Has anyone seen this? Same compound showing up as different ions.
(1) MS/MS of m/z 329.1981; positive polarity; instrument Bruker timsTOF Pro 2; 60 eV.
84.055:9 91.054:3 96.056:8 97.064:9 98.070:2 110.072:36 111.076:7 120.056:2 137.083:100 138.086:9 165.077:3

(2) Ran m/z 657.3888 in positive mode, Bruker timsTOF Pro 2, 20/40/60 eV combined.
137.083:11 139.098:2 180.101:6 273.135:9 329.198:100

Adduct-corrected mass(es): 328.1908 from 329.1981 as [M+H]+, 328.1908 from 657.3888 as [2M+H]+.
Formula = C18H24N4O2
Fragments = from the [2M+H]+ precursor, 329.198 C18H25N4O2+, 273.135 C14H17N4O2+, 137.083 C6H9N4+
Smiles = CC(C)(C)c1ccccc1OCC(=O)N1CCn2c(C)nnc2C1
Name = 2-(2-tert-butylphenoxy)-1-{3-methyl-5H,6H,7H,8H-[1,2,4]triazolo[4,3-a]pyrazin-7-yl}ethan-1-one
